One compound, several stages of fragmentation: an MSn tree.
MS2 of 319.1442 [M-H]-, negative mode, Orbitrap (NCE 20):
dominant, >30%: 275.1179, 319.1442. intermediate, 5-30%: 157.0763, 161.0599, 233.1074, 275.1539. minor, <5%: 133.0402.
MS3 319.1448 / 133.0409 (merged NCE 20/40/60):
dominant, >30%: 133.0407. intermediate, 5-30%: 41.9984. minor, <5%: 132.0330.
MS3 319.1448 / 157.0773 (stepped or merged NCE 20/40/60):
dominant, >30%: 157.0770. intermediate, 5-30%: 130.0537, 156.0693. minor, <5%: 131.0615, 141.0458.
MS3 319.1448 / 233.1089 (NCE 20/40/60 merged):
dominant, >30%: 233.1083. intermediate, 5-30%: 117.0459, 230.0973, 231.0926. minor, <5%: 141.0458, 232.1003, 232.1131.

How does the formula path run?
C20H19N2O2-, minus C13H14O gives C7H5N2O-
C20H19N2O2-, minus C10H10O2 gives C10H9N2-
C20H19N2O2-, minus C4H6O2 gives C16H13N2-
{"formula": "C20H20N2O2", "smiles": "Cc1ccc(C2Nc3ccccc3NC3=C2C(=O)OC(C)C3)cc1"}
